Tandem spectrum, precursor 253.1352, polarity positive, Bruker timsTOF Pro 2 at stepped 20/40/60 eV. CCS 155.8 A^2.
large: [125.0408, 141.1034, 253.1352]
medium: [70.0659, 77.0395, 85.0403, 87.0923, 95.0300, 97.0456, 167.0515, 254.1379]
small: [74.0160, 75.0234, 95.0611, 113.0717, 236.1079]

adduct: [M+H]+
neutral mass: 252.1274
diagnostic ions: 70.0659 = pyrrolinium (proline/pyrrolidine immonium)
formula: C13H17FN2O2
rdbe: 6
smiles: NC1CCN(C(=O)CCOc2ccccc2F)C1
